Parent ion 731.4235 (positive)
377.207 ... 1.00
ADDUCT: [2M+Na]+
FORMULA: C19H26N6O
RDBE: 10
INSTRUMENT: Bruker timsTOF Pro 2
COLLISION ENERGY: 60 eV
CCS: 285.0
